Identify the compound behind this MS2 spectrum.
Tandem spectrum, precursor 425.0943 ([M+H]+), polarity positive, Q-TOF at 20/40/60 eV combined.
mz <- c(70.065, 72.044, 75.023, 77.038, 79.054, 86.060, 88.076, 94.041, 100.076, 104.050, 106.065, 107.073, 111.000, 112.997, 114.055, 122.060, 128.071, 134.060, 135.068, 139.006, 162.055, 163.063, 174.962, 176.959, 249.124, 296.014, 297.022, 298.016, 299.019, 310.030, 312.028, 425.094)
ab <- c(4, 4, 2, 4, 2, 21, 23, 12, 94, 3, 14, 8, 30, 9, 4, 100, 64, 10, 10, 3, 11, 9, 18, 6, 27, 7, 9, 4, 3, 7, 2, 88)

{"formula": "C19H21ClN2O5S", "groups": "amide; aniline nitrogen; sulfonamide; benzene ring; morpholine; aryl chloride", "smiles": "CN(c1ccc(OCC(=O)N2CCOCC2)cc1)S(=O)(=O)c1ccc(Cl)cc1"}
